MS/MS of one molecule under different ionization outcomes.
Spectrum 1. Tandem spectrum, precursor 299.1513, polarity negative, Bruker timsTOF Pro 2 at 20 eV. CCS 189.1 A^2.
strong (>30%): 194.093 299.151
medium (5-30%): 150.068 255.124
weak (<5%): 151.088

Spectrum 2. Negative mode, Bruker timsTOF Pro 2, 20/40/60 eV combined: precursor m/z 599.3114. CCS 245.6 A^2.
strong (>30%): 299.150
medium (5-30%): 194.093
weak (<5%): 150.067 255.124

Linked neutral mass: 300.1586 from 299.1513 as [M-H]-, 300.1593 from 599.3114 as [2M-H]-
Q: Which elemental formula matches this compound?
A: C16H20N4O2
Q: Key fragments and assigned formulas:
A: from the [2M-H]- precursor, 299.150 C16H19N4O2-; 255.124 C14H15N4O-; 194.093 C9H12N3O2-; 150.067 C7H8N3O-
Q: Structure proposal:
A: CC1Cc2c(C(=O)NCCc3cccnc3)n[nH]c2C(C)O1
